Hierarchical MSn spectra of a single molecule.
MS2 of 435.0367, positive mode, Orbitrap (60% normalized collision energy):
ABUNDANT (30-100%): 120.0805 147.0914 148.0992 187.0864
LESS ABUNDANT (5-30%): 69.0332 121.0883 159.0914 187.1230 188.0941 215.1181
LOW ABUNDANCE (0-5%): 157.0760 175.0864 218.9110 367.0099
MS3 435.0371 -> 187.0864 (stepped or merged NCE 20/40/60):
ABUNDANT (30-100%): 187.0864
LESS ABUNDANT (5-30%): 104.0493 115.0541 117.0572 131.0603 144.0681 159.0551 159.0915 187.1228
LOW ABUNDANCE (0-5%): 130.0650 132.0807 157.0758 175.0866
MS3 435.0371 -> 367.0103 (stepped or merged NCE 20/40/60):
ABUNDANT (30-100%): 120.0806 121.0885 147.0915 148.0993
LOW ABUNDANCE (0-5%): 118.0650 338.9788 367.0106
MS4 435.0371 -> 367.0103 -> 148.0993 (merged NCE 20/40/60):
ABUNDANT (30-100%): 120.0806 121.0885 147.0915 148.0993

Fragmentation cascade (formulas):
C19H20BrN2O3S+ -(C8H9BrO2S)-> C11H11N2O+
C19H20BrN2O3S+ -(C4H4O)-> C15H16BrN2O2S+ -(C6H4BrO2S)-> C9H12N2+
The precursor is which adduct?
[M+H]+
What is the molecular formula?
C19H19BrN2O3S
Any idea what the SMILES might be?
O=C(C1CC1)N1CCCc2ccc(NS(=O)(=O)c3ccc(Br)cc3)cc21
